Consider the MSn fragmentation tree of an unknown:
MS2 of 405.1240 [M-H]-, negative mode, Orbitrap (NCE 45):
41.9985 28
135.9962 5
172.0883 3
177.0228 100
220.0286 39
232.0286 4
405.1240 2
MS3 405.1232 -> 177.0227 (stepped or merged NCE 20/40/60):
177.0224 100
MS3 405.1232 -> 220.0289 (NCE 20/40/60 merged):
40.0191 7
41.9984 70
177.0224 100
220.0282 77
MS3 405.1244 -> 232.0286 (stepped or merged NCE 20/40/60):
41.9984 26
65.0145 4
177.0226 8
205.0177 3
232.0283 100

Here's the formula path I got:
C21H18ClN6O- -(C12H12N4O)-> C9H6ClN2-
C21H18ClN6O- -(C11H11N3)-> C10H7ClN3O-
C21H18ClN6O- -(C10H11N3)-> C11H7ClN3O-
formula	C21H19ClN6O
smiles	C(=O)(c1cc(-c2ccc(Cl)cc2)n[nH]1)N1CCCC(c2nnc3ccccn23)C1
